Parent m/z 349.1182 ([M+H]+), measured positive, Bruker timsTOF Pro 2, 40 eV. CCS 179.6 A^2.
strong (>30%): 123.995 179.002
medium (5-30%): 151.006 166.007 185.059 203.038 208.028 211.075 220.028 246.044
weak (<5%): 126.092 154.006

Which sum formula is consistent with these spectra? C15H17ClN6O2. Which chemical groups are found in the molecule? amide, tertiary amine, benzene ring, morpholine, pyrrolidine, aryl chloride. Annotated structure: CN1CCOC2CN(C(=O)c3cc(Cl)ccc3-n3cnnn3)CC21.
